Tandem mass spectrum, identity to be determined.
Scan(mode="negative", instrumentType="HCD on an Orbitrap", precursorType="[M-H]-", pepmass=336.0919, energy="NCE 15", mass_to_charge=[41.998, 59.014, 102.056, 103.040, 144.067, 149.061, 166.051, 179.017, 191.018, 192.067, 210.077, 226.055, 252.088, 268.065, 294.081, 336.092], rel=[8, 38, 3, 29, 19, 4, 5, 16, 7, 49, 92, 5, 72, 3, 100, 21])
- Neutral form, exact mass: 337.0984
- Elemental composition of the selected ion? C16H18NO5S-
- Fragmentation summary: 294.081 C14H16NO4S-; 252.088 C12H14NO5-; 210.077 C10H12NO4-; 192.067 C10H10NO3-; 179.017 C9H7O2S-; 144.067 C6H10NO3-; 59.014 C2H3O2-; 41.998 CNO-
- Which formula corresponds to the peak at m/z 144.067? C6H10NO3-
- Precursor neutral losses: C2H2O (ketene) to 294.081
- Motif-indicating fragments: 59.014 = acetate or sugar cross-ring ion, 41.998 = cyanate
- What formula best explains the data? C16H19NO5S
- What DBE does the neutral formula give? 8
- Which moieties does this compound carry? ester; amide; alcohol; furan; thiophene
- Proposed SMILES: CC(=O)OC(C)(C)C(=O)NCC(O)(c1ccco1)c1cccs1
